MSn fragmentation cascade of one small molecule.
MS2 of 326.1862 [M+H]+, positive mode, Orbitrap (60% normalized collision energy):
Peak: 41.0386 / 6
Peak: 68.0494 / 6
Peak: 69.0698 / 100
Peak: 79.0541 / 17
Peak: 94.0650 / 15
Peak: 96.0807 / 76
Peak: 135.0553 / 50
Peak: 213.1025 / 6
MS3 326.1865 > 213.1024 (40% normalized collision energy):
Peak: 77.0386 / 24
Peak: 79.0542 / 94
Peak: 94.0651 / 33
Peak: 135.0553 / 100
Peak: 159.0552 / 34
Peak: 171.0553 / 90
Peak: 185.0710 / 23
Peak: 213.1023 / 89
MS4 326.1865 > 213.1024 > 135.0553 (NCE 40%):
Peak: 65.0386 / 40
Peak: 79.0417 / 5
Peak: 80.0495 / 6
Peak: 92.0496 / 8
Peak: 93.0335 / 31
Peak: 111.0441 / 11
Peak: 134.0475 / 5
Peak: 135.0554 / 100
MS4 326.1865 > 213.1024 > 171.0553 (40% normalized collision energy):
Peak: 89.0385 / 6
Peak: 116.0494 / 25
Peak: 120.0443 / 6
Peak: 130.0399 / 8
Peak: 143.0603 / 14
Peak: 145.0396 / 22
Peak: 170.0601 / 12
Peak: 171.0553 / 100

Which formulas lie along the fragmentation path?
C19H24N3O2+ -(C6H11NO)-> C13H13N2O+ -(C6H6)-> C7H7N2O+
C19H24N3O2+ -(C6H11NO)-> C13H13N2O+ -(C3H6)-> C10H7N2O+
{"formula": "C19H23N3O2", "smiles": "O=C(C1CCCC1)N1CC2CCC2(Nc2nc3ccccc3o2)C1", "name": "N-{3-cyclopentanecarbonyl-3-azabicyclo[3.2.0]heptan-1-yl}-1,3-benzoxazol-2-amine"}
